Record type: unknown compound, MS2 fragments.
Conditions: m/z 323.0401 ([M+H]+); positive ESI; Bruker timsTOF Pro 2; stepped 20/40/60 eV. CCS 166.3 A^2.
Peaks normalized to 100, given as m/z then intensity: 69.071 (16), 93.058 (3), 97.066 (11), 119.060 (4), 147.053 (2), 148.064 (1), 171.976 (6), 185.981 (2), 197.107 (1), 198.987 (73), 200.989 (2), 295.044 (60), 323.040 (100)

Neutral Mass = 322.0317
Precursor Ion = C14H16BrN2O2+
Fragments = 295.044 C13H16BrN2O+; 198.987 C7H8BrN2+; 171.976 C6H7BrN+; 97.066 C6H9O+; 69.071 C5H9+
Neutral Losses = CO (carbon monoxide) to 295.044
Formula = C14H15BrN2O2
Rdbe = 8
Groups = amide; lactam; benzene ring; aryl bromide
Smiles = O=C1CN(C(=O)C2CCCC2)c2ccc(Br)cc2N1
